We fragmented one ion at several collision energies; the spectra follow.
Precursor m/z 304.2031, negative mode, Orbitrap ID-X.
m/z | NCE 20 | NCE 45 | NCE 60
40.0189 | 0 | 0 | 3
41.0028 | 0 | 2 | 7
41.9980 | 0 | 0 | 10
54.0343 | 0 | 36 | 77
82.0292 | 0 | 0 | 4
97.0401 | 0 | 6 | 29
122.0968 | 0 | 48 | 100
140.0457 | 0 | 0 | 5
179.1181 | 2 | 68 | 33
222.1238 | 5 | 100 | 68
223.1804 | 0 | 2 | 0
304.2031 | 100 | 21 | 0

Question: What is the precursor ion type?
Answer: [M-H]-
Question: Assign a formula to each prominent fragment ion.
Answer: 222.1238 C11H16N3O2-, 179.1181 C10H15N2O-
Question: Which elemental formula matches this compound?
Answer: C17H27N3O2
Question: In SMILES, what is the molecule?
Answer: CNc1cc(=O)n(C2CCCCC2)c(=O)n1C1CCCCC1
Question: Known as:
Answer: 1,3-dicyclohexyl-6-(methylamino)-2,4(1H,3H)-pyrimidinedione
